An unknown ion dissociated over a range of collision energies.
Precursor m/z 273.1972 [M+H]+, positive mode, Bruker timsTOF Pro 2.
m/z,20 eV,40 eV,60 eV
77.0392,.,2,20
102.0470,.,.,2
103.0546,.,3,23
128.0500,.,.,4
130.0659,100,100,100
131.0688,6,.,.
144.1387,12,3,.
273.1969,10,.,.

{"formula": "C17H24N2O", "smiles": "CCC1(CO)CCN(Cc2ccc3cc[nH]c3c2)CC1"}
